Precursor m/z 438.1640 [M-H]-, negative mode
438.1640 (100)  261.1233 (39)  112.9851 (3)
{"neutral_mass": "439.1719", "formula": "C21H24F3N3O4", "smiles": "C(C(=O)Nc1ccc(OC(F)(F)F)cc1)n1cc(OC)c(=O)cc1CN1CCCCC1", "instrument": "Orbitrap ID-X", "collision_energy": "NCE 20"}
